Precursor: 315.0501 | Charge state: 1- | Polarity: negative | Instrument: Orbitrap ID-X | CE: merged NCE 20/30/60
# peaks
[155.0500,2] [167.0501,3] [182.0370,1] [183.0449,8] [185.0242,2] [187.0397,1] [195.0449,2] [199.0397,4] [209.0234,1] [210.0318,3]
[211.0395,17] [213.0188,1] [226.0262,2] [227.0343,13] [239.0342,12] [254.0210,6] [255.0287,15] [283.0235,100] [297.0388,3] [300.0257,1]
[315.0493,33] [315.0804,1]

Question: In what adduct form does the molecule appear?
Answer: [M-H]-
Question: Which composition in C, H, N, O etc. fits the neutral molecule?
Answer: C16H12O7
Question: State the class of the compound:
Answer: Benzenoids > Anthracenes > Anthraquinones
Question: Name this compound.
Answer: 1,3,6,8-tetrahydroxy-2-(methoxymethyl)anthracene-9,10-dione
Question: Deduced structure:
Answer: COCc1c(O)cc2c(c1O)C(=O)c1c(O)cc(O)cc1C2=O
